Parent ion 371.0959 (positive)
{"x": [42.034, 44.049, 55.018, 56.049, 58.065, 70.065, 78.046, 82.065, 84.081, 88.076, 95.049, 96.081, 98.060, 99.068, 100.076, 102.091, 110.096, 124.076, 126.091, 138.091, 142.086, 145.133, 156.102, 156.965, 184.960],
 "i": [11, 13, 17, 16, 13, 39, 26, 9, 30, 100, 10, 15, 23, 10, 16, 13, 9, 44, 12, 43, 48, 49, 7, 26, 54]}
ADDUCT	[M+H]+
NEUTRAL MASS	370.0892
FORMULA	C16H23BrN2O3
SMILES	CC1CN(C(=O)CCOc2ccccc2Br)CCN1CCO
INSTRUMENT	Orbitrap ID-X
COLLISION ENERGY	NCE 60
